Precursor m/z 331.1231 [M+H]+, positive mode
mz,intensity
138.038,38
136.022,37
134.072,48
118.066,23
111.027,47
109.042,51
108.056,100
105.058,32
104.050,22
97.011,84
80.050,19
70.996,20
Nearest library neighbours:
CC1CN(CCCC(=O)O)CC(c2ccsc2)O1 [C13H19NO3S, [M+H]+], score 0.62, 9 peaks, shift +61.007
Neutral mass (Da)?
330.1150
Write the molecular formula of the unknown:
C16H18N4O2S
functional_groups:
tertiary amine, morpholine, thiophene, pyrazole
What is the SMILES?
Cn1cc(-c2cc(CN3CCOC(c4cccs4)C3)on2)cn1
Instrument:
Bruker timsTOF Pro 2
CE:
60 eV
Collision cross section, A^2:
186.4
